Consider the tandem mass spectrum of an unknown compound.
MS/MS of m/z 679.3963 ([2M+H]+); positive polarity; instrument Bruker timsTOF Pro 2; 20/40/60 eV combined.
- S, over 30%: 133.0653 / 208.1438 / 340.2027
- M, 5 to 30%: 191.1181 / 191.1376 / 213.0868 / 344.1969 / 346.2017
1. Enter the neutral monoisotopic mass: 339.1947
2. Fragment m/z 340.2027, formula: C20H26N3O2+
3. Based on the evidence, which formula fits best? C20H25N3O2
4. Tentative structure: CC(C)C(CNC(=O)NC1c2ccccc2CC1O)c1cccnc1
